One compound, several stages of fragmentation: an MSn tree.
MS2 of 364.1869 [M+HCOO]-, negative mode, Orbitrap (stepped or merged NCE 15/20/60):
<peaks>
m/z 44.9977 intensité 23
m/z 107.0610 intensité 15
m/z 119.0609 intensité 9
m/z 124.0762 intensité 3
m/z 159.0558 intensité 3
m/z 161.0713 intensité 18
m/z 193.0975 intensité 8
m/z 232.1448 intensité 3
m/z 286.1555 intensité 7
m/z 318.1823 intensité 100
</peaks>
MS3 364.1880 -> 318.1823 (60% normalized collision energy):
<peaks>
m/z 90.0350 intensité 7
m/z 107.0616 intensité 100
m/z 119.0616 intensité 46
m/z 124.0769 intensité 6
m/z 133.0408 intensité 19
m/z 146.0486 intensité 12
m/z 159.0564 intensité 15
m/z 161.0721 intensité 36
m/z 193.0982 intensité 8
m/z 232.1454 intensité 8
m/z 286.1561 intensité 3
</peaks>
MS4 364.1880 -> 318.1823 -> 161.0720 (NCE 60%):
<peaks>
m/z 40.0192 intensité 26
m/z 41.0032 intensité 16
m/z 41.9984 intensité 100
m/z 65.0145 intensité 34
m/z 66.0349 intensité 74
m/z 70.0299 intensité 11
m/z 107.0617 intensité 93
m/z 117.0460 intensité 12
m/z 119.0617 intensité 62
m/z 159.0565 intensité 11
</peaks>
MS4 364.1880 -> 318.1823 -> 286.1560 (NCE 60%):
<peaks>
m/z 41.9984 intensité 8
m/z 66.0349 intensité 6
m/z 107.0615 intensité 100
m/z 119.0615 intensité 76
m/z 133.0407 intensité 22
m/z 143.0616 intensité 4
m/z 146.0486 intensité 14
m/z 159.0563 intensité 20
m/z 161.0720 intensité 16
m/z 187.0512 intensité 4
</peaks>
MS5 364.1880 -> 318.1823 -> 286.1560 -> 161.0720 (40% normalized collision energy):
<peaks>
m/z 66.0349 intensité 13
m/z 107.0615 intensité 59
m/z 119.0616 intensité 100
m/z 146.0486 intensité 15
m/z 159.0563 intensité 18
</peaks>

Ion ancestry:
C18H26N3O5- -(CH2O2)-> C17H24N3O3- -(C8H15NO2)-> C9H9N2O-
C18H26N3O5- -(CH2O2)-> C17H24N3O3- -(CH4O)-> C16H20N3O2- -(C7H11NO)-> C9H9N2O-
- Formula: C17H25N3O3
- 2D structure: COC(C)C(=O)Nc1cccc(NC(=O)CCC2CCNC2)c1
